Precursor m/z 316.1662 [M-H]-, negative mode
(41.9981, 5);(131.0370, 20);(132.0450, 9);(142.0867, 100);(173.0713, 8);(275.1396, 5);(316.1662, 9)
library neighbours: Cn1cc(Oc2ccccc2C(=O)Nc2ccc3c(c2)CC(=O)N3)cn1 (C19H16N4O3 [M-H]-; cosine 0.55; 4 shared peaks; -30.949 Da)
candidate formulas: C17H23N3O3 (-1.5 ppm), C11H24N7O2P (+1.8 ppm), C9H25ClFN7O2 (-2.4 ppm), C12H23F4N3O2 (+2.6 ppm), C10H23N9OS (-3.6 ppm); 13 CHNOPSFCl formulas within 5 ppm
formula: C17H23N3O3
fragments: 173.0713 C10H9N2O-; 142.0867 C7H12NO2-; 41.9981 CNO-
smiles: Cc1noc(-c2ccccc2)c1NC(=O)NC(C)(C)C(C)(C)O
instrument: Orbitrap ID-X
collision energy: NCE 20
